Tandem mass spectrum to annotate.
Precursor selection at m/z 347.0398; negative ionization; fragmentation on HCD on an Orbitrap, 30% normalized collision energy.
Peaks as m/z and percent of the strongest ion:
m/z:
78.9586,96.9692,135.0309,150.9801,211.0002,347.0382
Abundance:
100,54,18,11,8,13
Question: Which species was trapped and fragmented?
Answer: [M-H]-
Question: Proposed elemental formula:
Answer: C10H13N4O8P
Question: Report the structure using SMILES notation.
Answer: O=c1nc[nH]c2c1ncn2C1OC(COP(=O)(O)O)C(O)C1O
Question: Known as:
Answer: IMP
